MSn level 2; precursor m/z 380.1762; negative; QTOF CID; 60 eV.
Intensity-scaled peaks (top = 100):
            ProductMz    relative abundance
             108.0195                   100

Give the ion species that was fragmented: [M-H]-. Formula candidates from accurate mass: C17H27N5O3S (0.0 ppm), C14H28FN5O4S (-3.0 ppm), C24H28ClNO (-6.5 ppm), C21H29ClFNO2 (-9.5 ppm); 62 CHNOPSFCl formulas within 10 ppm. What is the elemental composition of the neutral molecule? C17H27N5O3S. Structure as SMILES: O=C(Nc1ccnn1C1CCS(=O)(=O)C1)N1CCN(C2CCCC2)CC1.
